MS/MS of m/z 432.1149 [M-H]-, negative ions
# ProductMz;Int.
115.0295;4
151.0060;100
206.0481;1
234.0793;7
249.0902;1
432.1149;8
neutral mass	433.1229
formula	C19H18ClF2N7O
smiles	O=C(Nc1c(F)cccc1F)N1CCN(Cc2nnnn2-c2ccc(Cl)cc2)CC1
instrument	Orbitrap ID-X
collision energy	NCE 20/30/60 merged
